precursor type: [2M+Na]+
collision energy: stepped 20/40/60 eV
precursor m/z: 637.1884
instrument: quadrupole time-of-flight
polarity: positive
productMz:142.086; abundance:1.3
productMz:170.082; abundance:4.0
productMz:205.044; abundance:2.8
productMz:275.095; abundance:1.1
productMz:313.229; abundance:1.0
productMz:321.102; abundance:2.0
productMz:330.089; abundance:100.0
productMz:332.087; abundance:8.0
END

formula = C14H17N3O3S
smiles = Cc1cc(C(=O)NCCCC(=O)O)c(C)n1-c1nccs1
